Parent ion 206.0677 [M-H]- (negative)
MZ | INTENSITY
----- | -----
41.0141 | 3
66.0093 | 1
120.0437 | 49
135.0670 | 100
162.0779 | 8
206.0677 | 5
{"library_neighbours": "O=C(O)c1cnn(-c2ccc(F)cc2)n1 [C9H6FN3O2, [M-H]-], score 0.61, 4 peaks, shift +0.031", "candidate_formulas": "C8H17NOS2 (-0.9 ppm), C8H9N5O2 (-3.1 ppm), C7H13NO6 (+3.3 ppm)", "formula": "C8H9N5O2", "fragments": "162.0779 C7H8N5-", "neutral_losses": "CO2 (carbon dioxide) to 162.0779", "smiles": "Cc1nn(C)c(-n2cncn2)c1C(=O)O", "name": "1,3-dimethyl-5-(1H-1,2,4-triazol-1-yl)-1H-pyrazole-4-carboxylic acid", "instrument": "Orbitrap ID-X", "collision_energy": "stepped or merged NCE 15/20/60"}
